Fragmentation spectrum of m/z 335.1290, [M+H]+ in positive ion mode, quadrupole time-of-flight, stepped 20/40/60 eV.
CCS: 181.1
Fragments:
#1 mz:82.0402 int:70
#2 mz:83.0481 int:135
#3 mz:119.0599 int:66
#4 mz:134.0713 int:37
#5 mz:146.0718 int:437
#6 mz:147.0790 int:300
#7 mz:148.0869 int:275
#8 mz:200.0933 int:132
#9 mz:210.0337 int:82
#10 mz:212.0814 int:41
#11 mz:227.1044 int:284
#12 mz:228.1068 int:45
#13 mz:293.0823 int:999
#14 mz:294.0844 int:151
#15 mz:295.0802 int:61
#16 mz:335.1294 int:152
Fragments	293.0823 C11H13N6O2S+; 210.0337 C8H8N3O2S+; 148.0869 C8H10N3+; 146.0718 C8H8N3+; 134.0713 C7H8N3+; 82.0402 C3H4N3+
Formula	C14H18N6O2S
Rdbe	9
Smiles	c1c(S(=O)(=O)Nc2ccnn2C(C)C)cnc2c1c(C)nn2C
